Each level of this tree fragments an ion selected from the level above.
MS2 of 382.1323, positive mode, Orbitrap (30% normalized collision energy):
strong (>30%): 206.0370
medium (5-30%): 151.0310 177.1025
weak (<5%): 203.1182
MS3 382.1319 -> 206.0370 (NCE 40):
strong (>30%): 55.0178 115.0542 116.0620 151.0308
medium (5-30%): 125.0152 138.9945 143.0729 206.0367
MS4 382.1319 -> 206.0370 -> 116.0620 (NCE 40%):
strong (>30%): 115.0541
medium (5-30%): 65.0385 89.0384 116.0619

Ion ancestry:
C21H21ClN3O2+ -(C10H12N2O)-> C11H9ClNO+ -(C2HClNO)-> C9H8+
- By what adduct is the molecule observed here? [M+H]+
- State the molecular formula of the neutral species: C21H20ClN3O2
- Please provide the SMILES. CC(Nc1ccc2c(c1)CCCC(=O)N2)c1ncc(-c2ccc(Cl)cc2)o1
